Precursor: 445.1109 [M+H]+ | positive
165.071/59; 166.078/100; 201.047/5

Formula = C21H21ClN4O3S
Rdbe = 13
Smiles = CN(C)S(=O)(=O)c1ccc(NC(=O)NC(c2ccccc2)c2cccc(Cl)c2)nc1
Instrument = Bruker timsTOF Pro 2
Collision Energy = 60 eV
Ccs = 212.6
